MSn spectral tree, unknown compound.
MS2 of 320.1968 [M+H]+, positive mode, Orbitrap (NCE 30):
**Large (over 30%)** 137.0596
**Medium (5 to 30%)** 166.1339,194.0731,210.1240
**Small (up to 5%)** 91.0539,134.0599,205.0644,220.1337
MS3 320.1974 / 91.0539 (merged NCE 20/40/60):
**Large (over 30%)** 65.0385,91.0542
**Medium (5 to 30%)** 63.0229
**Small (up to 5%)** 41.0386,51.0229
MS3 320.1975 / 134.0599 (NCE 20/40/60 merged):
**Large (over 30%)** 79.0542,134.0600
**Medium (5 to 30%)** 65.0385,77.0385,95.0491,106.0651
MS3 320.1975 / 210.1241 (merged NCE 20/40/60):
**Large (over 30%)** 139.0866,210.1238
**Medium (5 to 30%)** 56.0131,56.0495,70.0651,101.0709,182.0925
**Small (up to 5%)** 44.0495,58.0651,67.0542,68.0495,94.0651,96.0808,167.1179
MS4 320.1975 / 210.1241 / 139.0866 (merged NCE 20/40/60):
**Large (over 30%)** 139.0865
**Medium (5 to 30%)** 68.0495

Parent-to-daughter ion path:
C17H26N3O3+, minus C10H19N3O3 gives C7H7+
C17H26N3O3+, minus C9H18N2O2 gives C8H8NO+
C17H26N3O3+, minus C7H10O gives C10H16N3O2+, minus C3H5NO gives C7H11N2O+
Elemental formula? C17H25N3O3
Output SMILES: N1CCCN(C2CCN(C(=O)c3ccoc3CCC)CC2)C1=O
